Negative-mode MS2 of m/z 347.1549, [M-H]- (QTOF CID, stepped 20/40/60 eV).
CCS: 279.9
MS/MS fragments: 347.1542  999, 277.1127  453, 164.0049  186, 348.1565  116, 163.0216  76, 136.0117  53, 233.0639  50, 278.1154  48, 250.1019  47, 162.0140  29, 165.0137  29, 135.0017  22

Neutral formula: C17H24N4O2S. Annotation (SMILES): N(C(=O)CCC)c1nc2ccc(NC(=O)C(C)(N)CCC)cc2s1. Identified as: 2-amino-N-(2-butanamido-1,3-benzothiazol-6-yl)-2-methylpentanamide.
